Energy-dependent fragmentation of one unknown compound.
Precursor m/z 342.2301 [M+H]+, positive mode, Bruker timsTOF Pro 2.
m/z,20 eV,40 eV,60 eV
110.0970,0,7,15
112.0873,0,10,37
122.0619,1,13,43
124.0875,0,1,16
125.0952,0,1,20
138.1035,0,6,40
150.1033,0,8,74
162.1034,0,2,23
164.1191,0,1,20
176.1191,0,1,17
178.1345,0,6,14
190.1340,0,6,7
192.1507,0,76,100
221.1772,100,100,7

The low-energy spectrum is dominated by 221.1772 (C12H21N4+), the high-energy spectrum by 192.1507 (C11H18N3+).
Q: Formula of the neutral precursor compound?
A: C19H27N5O
Q: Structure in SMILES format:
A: Cc1cc(C)c(C(=O)N2CC(c3nc(C(C)C)n[nH]3)C(C3CC3)C2)[nH]1
